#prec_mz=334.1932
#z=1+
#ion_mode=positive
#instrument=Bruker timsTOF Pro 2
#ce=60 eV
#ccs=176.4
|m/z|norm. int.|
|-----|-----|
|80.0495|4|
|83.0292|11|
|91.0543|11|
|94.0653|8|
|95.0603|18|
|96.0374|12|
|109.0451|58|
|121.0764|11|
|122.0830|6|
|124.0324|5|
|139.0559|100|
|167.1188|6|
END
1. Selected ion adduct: [M+H]+
2. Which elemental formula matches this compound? C18H24FN3O2
3. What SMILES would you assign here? COc1ccc(F)c(CNCC2CCCOC2c2cnn(C)c2)c1
